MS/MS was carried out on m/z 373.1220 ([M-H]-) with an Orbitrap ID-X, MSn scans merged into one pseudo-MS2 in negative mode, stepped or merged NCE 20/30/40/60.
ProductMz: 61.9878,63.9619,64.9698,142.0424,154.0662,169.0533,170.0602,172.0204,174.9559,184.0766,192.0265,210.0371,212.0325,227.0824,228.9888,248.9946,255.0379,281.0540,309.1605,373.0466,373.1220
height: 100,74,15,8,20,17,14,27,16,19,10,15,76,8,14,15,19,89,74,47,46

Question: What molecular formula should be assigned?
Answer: C19H22N2O4S
Question: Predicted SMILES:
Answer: COc1ccc(-c2cncc(C(=O)NCC3CCS(=O)(=O)CC3)c2)cc1
